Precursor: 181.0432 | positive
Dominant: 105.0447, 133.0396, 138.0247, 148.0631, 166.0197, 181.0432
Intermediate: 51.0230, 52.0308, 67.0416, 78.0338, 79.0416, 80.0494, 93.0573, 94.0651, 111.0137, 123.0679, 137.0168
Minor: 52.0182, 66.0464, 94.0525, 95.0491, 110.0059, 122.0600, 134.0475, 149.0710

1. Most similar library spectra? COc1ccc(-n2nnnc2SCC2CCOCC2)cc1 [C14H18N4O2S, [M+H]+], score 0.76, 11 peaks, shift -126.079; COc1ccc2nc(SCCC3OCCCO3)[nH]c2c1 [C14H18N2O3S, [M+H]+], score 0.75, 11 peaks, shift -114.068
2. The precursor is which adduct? [M+H]+
3. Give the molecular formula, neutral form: C8H8N2OS
4. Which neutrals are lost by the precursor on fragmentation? CH3 (a methyl radical) to 166.0197
5. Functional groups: methoxy; benzene ring; imidazole
6. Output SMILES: COc1ccc2[nH]c(=S)[nH]c2c1
7. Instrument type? Orbitrap ID-X, MSn scans merged into one pseudo-MS2
8. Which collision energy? NCE 20/40/45/60 merged
